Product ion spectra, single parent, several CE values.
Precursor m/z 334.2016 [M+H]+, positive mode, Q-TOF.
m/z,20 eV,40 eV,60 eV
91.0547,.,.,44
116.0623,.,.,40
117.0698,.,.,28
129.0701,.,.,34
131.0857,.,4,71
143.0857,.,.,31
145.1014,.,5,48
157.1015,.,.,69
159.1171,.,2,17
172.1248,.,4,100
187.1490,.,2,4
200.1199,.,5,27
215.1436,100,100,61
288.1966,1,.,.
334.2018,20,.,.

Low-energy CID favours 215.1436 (C15H19O+), whereas high-energy CID favours 172.1248 (C13H16+).
- Molecular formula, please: C19H27NO4
- Resolved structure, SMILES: CC(O)(CNC(=O)c1ccc2c(c1)C(C)(C)CCC2(C)C)C(=O)O
